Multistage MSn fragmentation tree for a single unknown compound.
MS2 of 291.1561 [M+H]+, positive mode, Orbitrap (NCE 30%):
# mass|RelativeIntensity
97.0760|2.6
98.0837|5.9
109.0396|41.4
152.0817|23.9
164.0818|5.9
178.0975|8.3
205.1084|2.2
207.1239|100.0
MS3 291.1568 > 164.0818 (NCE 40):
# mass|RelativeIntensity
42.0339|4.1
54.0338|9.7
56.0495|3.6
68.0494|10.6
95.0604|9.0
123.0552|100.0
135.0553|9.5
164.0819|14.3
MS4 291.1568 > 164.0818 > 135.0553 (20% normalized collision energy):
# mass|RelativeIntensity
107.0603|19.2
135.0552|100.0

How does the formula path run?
C13H19N6O2+ -(C5H9N3O)-> C8H10N3O+ -(CH3N)-> C7H7N2O+
Formula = C13H18N6O2
Smiles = Cc1nc(CN2CCN(C(=O)c3ccnn3C)CC2)no1
